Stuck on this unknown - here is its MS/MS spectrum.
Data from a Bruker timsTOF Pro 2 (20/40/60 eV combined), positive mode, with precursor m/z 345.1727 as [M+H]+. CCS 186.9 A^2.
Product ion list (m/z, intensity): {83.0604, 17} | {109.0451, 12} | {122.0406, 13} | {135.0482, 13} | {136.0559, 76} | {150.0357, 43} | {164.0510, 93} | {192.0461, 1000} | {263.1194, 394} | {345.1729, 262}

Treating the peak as [M+H]+ leaves a neutral of 345.1727 - 1.0073 = 344.1654 Da.
Mass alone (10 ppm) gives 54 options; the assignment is C18H21FN4O2, error +1.7 ppm, RDBE 10.
Peak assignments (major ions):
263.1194 C14H16FN2O2+, loss of C4H6N2
192.0461 C10H7FNO2+, loss of C8H15N3
164.0510 C9H7FNO+, loss of C9H15N3O
150.0357 C8H5FNO+, loss of C10H17N3O
136.0559 C8H7FN+, loss of C10H15N3O2
Matched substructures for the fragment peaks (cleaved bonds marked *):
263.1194 *CC(C)CNC(=O)c1cc2c(cc1F)NC(=O)CC2
192.0461 *C(=O)c1cc2c(cc1F)NC(=O)CC2
164.0510 *c1cc2c(cc1F)NC(=O)CC2
The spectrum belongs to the C18H21FN4O2 compound Cc1nccn1CC(C)CNC(=O)c1cc2c(cc1F)NC(=O)CC2.
